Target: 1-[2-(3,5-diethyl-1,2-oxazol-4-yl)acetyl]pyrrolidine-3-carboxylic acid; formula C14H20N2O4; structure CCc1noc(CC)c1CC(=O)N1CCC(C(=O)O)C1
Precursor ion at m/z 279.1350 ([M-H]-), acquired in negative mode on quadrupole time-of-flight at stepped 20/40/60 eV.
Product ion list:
strong (>30%): 114.055 [C5H8NO2-]
medium (5-30%): 235.147 279.134 [C14H19N2O4-]
weak (<5%): 81.035 [C5H5O-] 83.050 [C5H7O-] 108.045 [C6H6NO-]
